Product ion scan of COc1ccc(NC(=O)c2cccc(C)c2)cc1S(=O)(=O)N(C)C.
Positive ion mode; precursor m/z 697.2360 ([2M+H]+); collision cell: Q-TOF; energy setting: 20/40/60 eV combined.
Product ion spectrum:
<pre>
119.0497 <0.42> [C8H7O+]
212.1074 <0.05> [C14H14NO+]
240.1025 <0.13> [C15H14NO2+]
349.1218 <1.00> [C17H21N2O4S+]
</pre>
Ion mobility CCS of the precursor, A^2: 253.8
